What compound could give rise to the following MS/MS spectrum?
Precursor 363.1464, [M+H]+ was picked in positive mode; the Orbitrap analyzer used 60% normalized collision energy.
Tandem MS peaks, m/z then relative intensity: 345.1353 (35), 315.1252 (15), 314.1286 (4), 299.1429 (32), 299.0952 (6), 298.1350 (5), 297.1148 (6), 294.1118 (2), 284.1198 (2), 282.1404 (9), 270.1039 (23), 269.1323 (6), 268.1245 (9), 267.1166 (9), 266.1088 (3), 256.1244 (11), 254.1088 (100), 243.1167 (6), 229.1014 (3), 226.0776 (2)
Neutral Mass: 362.1390
Precursor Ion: C17H20FN4O4+
Fragments: 345.1353 C17H18FN4O3+, 315.1252 C16H16FN4O2+, 299.1429 C17H18FN3O+, 282.1404 C17H17FN3+, 270.1039 C15H13FN3O+, 268.1245 C16H15FN3+, 256.1244 C15H15FN3+, 254.1088 C15H13FN3+
Neutral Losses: H2O (water) to 345.1353
Formula: C17H19FN4O4
Rdbe: 10
Groups: alcohol; aniline nitrogen; nitro; benzene ring; pyrimidine; aryl fluoride
Smiles: CC(C)(O)c1ncc(-c2cc([N+](=O)[O-])c(N)c(C3CCCO3)c2F)cn1
